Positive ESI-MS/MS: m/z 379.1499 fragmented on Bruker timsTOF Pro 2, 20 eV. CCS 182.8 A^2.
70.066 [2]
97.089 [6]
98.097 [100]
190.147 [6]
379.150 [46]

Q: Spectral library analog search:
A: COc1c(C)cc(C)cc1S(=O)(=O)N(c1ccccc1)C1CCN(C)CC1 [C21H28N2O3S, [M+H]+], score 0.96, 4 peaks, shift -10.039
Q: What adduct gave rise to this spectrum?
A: [M+H]+
Q: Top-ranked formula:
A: C19H23FN2O3S
Q: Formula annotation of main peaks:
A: 98.097 C6H12N+; 97.089 C6H11N+
Q: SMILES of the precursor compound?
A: COc1ccc(S(=O)(=O)N(c2ccccc2)C2CCN(C)CC2)cc1F
